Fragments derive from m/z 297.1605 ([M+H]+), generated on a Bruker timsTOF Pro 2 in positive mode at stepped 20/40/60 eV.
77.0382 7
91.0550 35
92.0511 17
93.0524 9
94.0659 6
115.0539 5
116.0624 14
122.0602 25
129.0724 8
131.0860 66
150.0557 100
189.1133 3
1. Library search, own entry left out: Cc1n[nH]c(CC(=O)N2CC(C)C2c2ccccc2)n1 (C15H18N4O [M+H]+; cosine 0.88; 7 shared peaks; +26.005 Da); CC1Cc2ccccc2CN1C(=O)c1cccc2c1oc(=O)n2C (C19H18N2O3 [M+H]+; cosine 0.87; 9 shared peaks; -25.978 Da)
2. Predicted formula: C18H20N2O2
3. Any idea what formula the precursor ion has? C18H21N2O2+
4. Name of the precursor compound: 2-(3-methyl-2-oxo-1,2-dihydropyridin-1-yl)-N-(1,2,3,4-tetrahydronaphthalen-1-yl)acetamide
5. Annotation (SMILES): Cc1cccn(CC(=O)NC2CCCc3ccccc32)c1=O
